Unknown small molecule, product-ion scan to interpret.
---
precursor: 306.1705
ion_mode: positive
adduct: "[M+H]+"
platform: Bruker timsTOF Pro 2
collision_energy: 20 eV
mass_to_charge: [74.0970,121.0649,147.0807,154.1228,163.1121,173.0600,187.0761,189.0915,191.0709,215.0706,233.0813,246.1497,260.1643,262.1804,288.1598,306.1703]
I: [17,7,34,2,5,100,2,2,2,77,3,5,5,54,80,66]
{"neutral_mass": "305.1627", "precursor_ion": "C17H24NO4+", "fragments": "288.1598 C17H22NO3+, 215.0706 C13H11O3+, 173.0600 C11H9O2+", "formula": "C17H23NO4", "groups": "carboxylic acid; lactam; methoxy; benzene ring", "smiles": "CCCCN1C(=O)CCC(C(=O)O)C1c1ccc(OC)cc1"}
